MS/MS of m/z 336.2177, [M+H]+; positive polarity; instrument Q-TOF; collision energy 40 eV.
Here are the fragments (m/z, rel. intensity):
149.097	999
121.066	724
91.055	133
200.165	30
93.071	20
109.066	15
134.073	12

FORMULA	C19H29NO4
SMILES	COCC1CN(C(=O)C(C)(C)c2ccccc2OC)CC(C)(C)O1
